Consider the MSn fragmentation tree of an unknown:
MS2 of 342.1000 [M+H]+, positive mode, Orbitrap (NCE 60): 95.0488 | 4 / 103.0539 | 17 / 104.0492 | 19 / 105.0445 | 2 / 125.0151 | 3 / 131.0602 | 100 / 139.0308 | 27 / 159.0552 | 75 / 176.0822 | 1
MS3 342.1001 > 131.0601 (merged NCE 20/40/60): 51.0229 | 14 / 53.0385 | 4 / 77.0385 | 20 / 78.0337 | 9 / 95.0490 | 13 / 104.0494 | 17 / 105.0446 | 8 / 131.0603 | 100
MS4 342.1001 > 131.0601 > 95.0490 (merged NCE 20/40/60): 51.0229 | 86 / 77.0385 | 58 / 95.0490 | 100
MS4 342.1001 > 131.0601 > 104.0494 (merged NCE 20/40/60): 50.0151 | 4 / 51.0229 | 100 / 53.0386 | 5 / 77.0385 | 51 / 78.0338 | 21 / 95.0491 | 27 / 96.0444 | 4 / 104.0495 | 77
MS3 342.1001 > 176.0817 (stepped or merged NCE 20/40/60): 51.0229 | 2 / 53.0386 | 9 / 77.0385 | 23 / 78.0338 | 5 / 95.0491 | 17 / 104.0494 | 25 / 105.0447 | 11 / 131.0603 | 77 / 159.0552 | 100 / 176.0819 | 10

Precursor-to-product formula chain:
C18H17ClN3O2+ -(C10H10ClNO2)-> C8H7N2+ -(CHN)-> C7H6N+
C18H17ClN3O2+ -(C9H7ClO)-> C9H10N3O+
Formula: C18H16ClN3O2
Smiles: O=C(CCc1cccc(Cl)c1)NCc1nccnc1-c1ccco1
